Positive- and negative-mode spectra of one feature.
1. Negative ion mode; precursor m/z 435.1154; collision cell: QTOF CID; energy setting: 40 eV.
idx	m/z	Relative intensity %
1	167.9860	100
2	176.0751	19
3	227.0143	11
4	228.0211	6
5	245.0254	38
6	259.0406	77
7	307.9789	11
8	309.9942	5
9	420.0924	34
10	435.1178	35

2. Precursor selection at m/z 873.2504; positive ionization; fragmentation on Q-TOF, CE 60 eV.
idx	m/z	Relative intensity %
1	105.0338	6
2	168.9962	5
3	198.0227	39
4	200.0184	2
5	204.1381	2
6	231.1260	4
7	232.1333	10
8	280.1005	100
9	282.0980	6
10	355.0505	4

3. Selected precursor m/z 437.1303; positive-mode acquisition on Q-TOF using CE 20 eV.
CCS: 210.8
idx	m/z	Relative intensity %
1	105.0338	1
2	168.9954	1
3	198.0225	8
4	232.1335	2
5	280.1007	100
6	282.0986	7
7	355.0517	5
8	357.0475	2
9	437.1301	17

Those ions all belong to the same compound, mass 436.1227 from 435.1154 as [M-H]-; 436.1216 from 873.2504 as [2M+H]+; 436.1230 from 437.1303 as [M+H]+.
Neutral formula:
C21H25ClN2O4S
Assign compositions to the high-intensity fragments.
from the [M+H]+ precursor, 355.0517 C15H16ClN2O4S+, 280.1007 C14H18NO3S+, 198.0225 C8H8NO3S+
Deduced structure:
COc1ccc(Cl)cc1NC(=O)c1cccc(S(=O)(=O)N(C)C2CCCCC2)c1
